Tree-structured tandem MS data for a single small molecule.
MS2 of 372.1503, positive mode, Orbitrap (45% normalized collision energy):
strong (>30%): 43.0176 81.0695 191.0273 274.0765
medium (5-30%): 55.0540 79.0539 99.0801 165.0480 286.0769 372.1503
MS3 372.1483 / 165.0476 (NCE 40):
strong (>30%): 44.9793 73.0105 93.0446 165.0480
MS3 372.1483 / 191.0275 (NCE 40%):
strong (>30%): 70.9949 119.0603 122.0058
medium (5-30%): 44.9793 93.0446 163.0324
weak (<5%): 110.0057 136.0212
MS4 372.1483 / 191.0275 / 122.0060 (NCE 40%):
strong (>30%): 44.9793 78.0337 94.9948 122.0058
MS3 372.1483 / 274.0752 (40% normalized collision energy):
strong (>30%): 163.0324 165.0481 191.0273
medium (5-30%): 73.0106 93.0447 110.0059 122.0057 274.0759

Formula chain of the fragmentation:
C18H22N5O2S+, minus C10H13N3O2 gives C8H9N2S+
C18H22N5O2S+, minus C9H15N3O gives C9H7N2OS+
C18H22N5O2S+, minus C6H10O gives C12H12N5OS+
Adduct	[M+H]+
Formula	C18H21N5O2S
Smiles	Cc1nc(-n2cccc2)sc1C(=O)Nc1cnn(CC2CCCCO2)c1
